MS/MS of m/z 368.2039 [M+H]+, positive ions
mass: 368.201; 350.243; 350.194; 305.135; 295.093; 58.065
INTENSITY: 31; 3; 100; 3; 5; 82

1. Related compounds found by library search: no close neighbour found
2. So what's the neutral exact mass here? 367.1970
3. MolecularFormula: C23H29NOS
4. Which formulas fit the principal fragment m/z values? 350.194 C23H28NS+, 305.135 C21H21S+, 58.065 C3H8N+
5. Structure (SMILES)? CN(C)CC1CCCCC1C1(O)c2ccccc2CSc2ccccc21
6. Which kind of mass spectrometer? Orbitrap ID-X
7. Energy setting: NCE 20%
